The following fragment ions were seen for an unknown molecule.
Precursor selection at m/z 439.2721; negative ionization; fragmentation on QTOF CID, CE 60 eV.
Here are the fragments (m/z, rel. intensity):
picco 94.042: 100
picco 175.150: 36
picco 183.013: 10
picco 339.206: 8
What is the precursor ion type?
[M+HCOO]-
Monoisotopic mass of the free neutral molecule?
394.2733
What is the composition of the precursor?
C25H35N4O3-
Main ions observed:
175.150 C13H19-; 94.042 C4H4N3-
Q: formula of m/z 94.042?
C4H4N3-
What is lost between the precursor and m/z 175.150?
C12H16N4O3
Which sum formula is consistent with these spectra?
C24H34N4O
How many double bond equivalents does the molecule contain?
10
Which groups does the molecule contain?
amide, benzene ring, piperidine
Elucidated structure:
Cc1cc(C(C)(C)C)cc(C)c1CCNC(=O)C1CCN(c2cnccn2)CC1
